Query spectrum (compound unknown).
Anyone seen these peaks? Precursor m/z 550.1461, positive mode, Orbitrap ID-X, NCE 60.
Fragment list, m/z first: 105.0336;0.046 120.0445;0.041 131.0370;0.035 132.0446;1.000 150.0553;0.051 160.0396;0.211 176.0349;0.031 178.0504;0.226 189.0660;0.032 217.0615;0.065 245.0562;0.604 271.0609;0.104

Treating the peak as [M+NH4]+ leaves a neutral of 550.1461 - 18.0338 = 532.1123 Da.
Got 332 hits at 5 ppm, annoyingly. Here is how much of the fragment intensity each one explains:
C23H17ClN10O4 0.0 ppm, 100%
C22H17N10O5P +0.3 ppm, 100%
C27H20N2O10 +0.9 ppm, 100%
Fragment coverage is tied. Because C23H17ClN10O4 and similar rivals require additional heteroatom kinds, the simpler C27H20N2O10 is chosen (+0.9 ppm; RDBE 19).
Annotated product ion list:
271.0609 C15H11O5+, loss of C12H13N3O5
245.0562 C12H9N2O4+, loss of C15H15NO6
217.0615 C11H9N2O3+, loss of C16H15NO7
178.0504 C9H8NO3+, loss of C18H16N2O7
160.0396 C9H6NO2+, loss of C18H18N2O8
150.0553 C8H8NO2+, loss of C19H16N2O8
132.0446 C8H6NO+, loss of C19H18N2O9
120.0445 C7H6NO+, loss of C20H18N2O9
105.0336 C7H5O+, loss of C20H19N3O9; benzoyl
Compound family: Benzenoids > Benzene and substituted derivatives > Diphenylethers
On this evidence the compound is Dethiosecoemestrin (C27H20N2O10), SMILES COc1ccc(C(=O)OC2C=COC=C3C=C4C(=O)N(C)C(=O)C(=O)N4C32)cc1Oc1cc(C=O)ccc1O.
